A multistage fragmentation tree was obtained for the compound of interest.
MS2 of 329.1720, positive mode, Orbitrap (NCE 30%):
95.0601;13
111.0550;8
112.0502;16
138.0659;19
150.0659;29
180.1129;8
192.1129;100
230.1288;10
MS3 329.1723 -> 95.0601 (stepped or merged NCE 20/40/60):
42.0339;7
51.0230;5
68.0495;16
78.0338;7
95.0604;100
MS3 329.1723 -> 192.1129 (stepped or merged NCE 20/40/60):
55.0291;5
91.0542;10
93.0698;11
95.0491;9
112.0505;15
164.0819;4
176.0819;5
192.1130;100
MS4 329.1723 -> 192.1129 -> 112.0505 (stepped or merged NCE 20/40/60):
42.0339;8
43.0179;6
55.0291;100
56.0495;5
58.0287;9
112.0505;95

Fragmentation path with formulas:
C16H21N6O2+ -(C11H14N4O2)-> C5H7N2+
C16H21N6O2+ -(C6H7N3O)-> C10H14N3O+ -(C6H8)-> C4H6N3O+
Question: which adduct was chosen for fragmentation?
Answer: [M+H]+
Question: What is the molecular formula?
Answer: C16H20N6O2
Question: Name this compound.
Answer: 3-[3-cyclopropyl-1-(4-methylpyrimidine-2-carbonyl)pyrrolidin-2-yl]-4-methyl-4,5-dihydro-1H-1,2,4-triazol-5-one
Question: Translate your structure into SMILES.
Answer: C1CC(C2CC2)C(c2n[nH]c(=O)n2C)N1C(=O)c1nccc(C)n1
